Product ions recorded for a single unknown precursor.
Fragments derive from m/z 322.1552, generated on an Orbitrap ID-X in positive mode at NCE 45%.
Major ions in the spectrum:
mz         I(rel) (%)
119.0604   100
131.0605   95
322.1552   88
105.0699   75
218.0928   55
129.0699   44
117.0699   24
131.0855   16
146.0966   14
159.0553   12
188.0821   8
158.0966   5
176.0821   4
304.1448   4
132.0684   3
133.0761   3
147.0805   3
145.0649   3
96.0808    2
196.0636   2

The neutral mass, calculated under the [M+H]+ assumption, is 322.1552 - 1.0073 = 321.1479 Da.
Candidates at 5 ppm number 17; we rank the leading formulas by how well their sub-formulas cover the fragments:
C19H19N3O2 +0.6 ppm, 100%
C16H20FN3O3 -2.9 ppm, 99%
C12H19N9S -1.5 ppm, 93%
C14H20ClN7 +3.3 ppm, 84%
C9H17F2N9O2 +1.9 ppm, 76%
Rather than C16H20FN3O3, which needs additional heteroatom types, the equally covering C19H19N3O2 is selected (+0.6 ppm, RDBE 12).
Candidate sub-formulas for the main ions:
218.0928 C11H12N3O2+, loss of C8H8
131.0605 C8H7N2+, loss of C11H13NO2
129.0699 C10H9+, loss of C9H11N3O2
119.0604 C7H7N2+, loss of C12H13NO2
105.0699 C8H9+, loss of C11H11N3O2
Structural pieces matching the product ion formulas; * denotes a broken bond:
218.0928 *OC(*)CNC(=O)Cn1cnc2ccccc21
131.0605 *Cn1cnc2ccccc21
119.0604 *n1cnc2ccccc21
105.0699 *Cc1ccccc1C*
Formula C19H19N3O2 - structure O=C(Cn1cnc2ccccc21)NCC1Cc2ccccc2CO1.
